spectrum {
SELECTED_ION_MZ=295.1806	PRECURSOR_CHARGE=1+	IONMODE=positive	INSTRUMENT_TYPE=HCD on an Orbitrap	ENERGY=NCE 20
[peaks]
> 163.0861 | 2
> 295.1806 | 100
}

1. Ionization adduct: [M+H]+
2. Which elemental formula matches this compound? C19H22N2O
3. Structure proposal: Cc1cc(C)c(NC(=O)C2CC2c2ccccc2C)c(C)n1
